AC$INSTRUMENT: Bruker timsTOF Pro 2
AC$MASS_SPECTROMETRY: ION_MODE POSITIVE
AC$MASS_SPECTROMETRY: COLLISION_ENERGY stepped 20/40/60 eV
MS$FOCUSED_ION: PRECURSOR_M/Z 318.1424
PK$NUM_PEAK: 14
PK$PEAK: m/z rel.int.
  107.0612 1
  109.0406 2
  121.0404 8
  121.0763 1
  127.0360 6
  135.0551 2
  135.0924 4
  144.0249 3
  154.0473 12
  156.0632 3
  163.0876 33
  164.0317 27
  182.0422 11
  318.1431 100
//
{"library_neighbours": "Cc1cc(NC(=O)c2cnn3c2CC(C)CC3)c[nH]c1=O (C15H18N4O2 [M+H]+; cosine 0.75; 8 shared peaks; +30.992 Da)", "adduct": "[M+H]+", "neutral_mass": "317.1340", "candidate_formulas": "C17H17F2N3O (+3.6 ppm), C10H20N7O3P (-4.4 ppm), C10H14F3N9 (+8.5 ppm); 38 CHNOPSFCl formulas within 10 ppm", "formula": "C17H17F2N3O", "fragments": "182.0422 C9H6F2NO+; 164.0317 C9H4F2N+; 163.0876 C9H11N2O+; 154.0473 C8H6F2N+; 127.0360 C7H5F2+; 121.0404 C6H5N2O+", "groups": "amide, benzene ring, pyrazole, aryl fluoride", "name": "5,6-difluoro-1-{5-methyl-4H,5H,6H,7H-pyrazolo[1,5-a]pyridine-3-carbonyl}-2,3-dihydro-1H-indole", "smiles": "CC1CCn2ncc(C(=O)N3CCc4cc(F)c(F)cc43)c2C1"}
